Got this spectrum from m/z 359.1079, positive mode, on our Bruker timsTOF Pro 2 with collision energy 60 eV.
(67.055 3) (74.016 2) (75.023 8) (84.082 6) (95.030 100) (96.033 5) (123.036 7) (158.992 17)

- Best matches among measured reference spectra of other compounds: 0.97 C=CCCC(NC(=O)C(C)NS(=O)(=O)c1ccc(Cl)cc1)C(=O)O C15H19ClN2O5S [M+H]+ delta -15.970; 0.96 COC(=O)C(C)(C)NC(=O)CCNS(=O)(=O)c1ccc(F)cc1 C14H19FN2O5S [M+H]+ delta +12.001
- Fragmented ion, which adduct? [M+H]+
- Formula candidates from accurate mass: C10H14F4N6O4 (-1.8 ppm), C15H19FN2O5S (+2.1 ppm), C13H16F2N6O2S (-4.8 ppm), C15H26Cl2FO2P (-7.1 ppm), C10H17F3N6O3S (-8.0 ppm); 115 CHNOPSFCl formulas within 10 ppm
- Top-ranked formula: C15H19FN2O5S
- Mass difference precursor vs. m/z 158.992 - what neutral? C9H16N2O3
- Functional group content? carboxylic acid, amide, sulfonamide, benzene ring, aryl fluoride
- Structural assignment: O=C(CCNS(=O)(=O)c1ccc(F)cc1)NC(CC1CC1)C(=O)O
